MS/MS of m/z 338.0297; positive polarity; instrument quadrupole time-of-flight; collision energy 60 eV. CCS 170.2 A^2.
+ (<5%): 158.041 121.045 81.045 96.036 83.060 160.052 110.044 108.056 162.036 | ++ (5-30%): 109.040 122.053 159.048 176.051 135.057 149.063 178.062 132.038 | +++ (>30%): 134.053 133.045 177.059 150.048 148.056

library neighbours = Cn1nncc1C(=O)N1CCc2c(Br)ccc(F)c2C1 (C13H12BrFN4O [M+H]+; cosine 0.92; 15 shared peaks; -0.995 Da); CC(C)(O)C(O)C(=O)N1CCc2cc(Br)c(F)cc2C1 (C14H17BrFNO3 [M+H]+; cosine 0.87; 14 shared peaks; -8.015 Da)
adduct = [M+H]+
formula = C14H13BrFN3O
precursor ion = C14H14BrFN3O+
fragments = 177.059 C10H8FNO+, 134.053 C9H7F+, 133.045 C9H6F+
smiles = Cn1nccc1C(=O)N1CCc2c(Br)ccc(F)c2C1
